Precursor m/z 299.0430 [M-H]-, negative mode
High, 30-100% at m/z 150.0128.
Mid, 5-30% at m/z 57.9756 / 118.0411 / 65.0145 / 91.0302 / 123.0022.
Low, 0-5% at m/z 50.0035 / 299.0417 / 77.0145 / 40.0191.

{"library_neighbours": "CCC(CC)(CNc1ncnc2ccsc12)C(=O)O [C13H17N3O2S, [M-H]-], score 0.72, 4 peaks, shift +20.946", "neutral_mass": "300.0503", "candidate_formulas": "C14H12N4S2 (-0.2 ppm), C7H14Cl2N6O3 (-0.6 ppm), C10H9FN4O6 (-1.1 ppm), C12H16Cl2F2O2 (+2.4 ppm), C13H16O4S2 (+4.3 ppm); 31 CHNOPSFCl formulas within 5 ppm", "formula": "C14H12N4S2", "groups": "aniline nitrogen, benzene ring", "smiles": "Cc1ccc(NC(=S)Nc2ccc3nsnc3c2)cc1", "instrument": "Orbitrap ID-X, MSn scans merged into one pseudo-MS2", "collision_energy": "stepped or merged NCE 15/20/40/60"}
